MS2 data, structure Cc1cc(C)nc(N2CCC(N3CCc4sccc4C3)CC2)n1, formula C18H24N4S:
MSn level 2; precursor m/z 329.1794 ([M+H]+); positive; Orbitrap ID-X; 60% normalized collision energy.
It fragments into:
| m/z | rel. int. |
|---|---|
| 190.1339 | 26 |
| 188.1190 | 3 |
| 162.1025 | 43 |
| 150.1024 | 34 |
| 136.0867 | 100 |
| 124.0865 | 2 |
| 70.0648 | 6 |
| 67.0539 | 2 |
| 55.0539 | 3 |
